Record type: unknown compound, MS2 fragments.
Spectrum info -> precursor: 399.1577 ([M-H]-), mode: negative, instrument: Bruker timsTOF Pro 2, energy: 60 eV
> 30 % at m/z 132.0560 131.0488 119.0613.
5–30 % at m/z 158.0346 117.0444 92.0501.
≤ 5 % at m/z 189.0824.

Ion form [M-H]-; neutral M computed as 399.1577 + 1.0073 = 400.1650.
Taking C22H20N6O2 from the 124 candidates at 10 ppm (+0.5 ppm error, RDBE 16).
Which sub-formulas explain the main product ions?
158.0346 C8H4N3O-, loss of C14H15N3O
132.0560 C7H6N3-, loss of C15H13N3O2
119.0613 C7H7N2-, loss of C15H12N4O2
117.0444 C7H5N2-, loss of C15H14N4O2
92.0501 C6H6N-, loss of C16H13N5O2
Fragment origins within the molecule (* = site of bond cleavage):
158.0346 *Nc1ccc(-c2noc(*)n2)cc1
119.0613 *C1CCc2cn[nH]c2C1
92.0501 *Nc1ccccc1
The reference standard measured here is 3-phenyl-1-{4-[5-(4,5,6,7-tetrahydro-1H-indazol-6-yl)-1,2,4-oxadiazol-3-yl]phenyl}urea, C22H20N6O2, O=C(Nc1ccccc1)Nc1ccc(-c2noc(C3CCc4cn[nH]c4C3)n2)cc1.
